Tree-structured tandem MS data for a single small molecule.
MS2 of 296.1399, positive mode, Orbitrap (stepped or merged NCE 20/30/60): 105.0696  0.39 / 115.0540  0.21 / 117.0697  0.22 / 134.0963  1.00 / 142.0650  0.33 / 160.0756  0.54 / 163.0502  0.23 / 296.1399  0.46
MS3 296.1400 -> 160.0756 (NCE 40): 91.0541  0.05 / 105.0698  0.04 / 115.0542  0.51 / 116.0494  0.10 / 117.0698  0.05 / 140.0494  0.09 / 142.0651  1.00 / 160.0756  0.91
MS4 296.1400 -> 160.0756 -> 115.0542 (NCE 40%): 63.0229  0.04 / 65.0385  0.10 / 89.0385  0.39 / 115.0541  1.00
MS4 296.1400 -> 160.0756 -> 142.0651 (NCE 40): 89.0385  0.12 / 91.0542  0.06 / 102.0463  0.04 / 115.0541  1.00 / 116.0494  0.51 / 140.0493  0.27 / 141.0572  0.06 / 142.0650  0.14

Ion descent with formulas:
C17H18N3O2+ -(C7H8N2O)-> C10H10NO+ -(CH3NO)-> C9H7+
C17H18N3O2+ -(C7H8N2O)-> C10H10NO+ -(H2O)-> C10H8N+
PRECURSOR_TYPE: [M+H]+. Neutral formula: C17H17N3O2. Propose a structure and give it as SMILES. NC(=O)c1ccc(NC(=O)N2CCc3ccccc3C2)cc1.
